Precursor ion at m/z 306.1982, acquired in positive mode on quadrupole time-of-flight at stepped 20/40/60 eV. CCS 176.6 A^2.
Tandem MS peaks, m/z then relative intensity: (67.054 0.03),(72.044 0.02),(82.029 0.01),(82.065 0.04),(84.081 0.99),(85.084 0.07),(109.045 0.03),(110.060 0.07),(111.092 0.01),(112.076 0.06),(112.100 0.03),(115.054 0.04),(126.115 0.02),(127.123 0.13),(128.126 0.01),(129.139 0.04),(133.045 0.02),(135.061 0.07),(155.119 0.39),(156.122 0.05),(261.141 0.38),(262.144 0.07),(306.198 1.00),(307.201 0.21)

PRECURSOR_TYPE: [M+H]+. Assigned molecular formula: C17H24FN3O. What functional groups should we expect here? tertiary amine, urea, benzene ring, piperidine, aryl fluoride. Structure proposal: CN(C)C1CCCN(C(=O)NC2CC2c2ccc(F)cc2)C1.
